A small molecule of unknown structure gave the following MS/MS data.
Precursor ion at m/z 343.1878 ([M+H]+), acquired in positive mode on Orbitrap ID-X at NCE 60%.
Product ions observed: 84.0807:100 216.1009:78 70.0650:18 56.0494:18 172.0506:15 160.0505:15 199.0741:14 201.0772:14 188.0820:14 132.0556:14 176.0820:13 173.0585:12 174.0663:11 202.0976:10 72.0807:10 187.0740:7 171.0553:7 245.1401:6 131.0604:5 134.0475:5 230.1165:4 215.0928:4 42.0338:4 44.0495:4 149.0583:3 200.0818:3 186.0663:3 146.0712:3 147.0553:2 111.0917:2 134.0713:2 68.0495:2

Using [M+H]+, the arithmetic 343.1878 - 1.0073 gives 342.1805 Da for M.
Of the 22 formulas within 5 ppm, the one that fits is C17H22N6O2 (+0.3 ppm, RDBE 10).
Annotated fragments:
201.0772 C10H9N4O+, loss of C7H14N2O
199.0741 C11H9N3O+, loss of C6H14N3O
188.0820 C10H10N3O+, loss of C7H13N3O
172.0506 C9H6N3O+, loss of C8H17N3O
160.0505 C8H6N3O+, loss of C9H17N3O
132.0556 C7H6N3+, loss of C10H17N3O2
84.0807 C5H10N+, loss of C12H13N5O2
70.0650 C4H8N+, loss of C13H15N5O2
56.0494 C3H6N+, loss of C14H17N5O2
Compound: C1CN(C(C)c2nc(CC)no2)CCN1c1cccc2[nH]c(=O)[nH]c12; Formula: C17H22N6O2
